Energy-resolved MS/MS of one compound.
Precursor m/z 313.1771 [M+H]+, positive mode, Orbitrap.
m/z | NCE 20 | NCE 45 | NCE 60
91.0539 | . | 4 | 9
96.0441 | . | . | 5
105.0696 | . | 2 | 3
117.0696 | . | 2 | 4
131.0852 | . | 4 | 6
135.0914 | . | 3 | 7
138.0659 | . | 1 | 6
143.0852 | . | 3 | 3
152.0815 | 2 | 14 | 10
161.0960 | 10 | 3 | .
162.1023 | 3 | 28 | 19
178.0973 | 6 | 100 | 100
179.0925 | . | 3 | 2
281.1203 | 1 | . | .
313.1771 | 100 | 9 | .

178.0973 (C9H12N3O+) becomes the base peak at high energy, while 313.1771 (C16H21N6O+) holds that role at low energy.
What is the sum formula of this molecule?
C16H20N6O
In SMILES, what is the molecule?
n1c(OC)ccnc1N1CCN(c2cc(C3CC3)ncn2)CC1
